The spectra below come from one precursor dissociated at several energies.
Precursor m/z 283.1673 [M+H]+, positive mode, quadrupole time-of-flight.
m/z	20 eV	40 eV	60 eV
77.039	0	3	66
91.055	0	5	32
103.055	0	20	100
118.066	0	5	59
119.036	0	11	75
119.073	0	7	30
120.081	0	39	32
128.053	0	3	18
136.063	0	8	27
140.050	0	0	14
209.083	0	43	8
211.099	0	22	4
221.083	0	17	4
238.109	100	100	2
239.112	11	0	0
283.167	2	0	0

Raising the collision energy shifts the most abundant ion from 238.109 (C13H12N5+) to 103.055 (C8H7+).
1. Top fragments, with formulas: 238.109 C13H12N5+, 221.083 C13H9N4+, 136.063 C5H6N5+, 120.081 C8H10N+, 119.073 C8H9N+, 119.036 C5H3N4+, 118.066 C8H8N+, 103.055 C8H7+
2. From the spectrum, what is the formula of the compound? C15H18N6
3. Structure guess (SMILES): CN(C)C(CNc1ncnc2[nH]ncc12)c1ccccc1
